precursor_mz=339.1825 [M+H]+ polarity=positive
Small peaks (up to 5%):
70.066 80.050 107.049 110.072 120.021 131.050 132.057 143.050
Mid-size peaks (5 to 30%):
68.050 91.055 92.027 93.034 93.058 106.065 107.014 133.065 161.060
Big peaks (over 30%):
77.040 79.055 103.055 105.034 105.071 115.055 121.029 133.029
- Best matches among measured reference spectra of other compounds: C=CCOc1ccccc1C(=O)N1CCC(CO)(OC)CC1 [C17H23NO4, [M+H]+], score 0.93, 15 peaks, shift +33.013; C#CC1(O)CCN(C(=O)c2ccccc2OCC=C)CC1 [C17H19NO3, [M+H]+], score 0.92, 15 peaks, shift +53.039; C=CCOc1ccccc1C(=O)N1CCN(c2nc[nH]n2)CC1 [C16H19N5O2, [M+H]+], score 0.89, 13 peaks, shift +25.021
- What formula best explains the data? C19H22N4O2
- Top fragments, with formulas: 115.055 C9H7+, 105.071 C8H9+, 77.040 C6H5+
- For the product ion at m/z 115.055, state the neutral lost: C10H16N4O2
- Which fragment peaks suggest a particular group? 105.034 = benzoyl, 77.040 = phenyl
- Enter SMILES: C1CN(C(=O)c2ccccc2OCC=C)CC1n1cc(C2CC2)nn1
- MS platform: Bruker timsTOF Pro 2
- CE: 60 eV
- CCS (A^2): 176.8
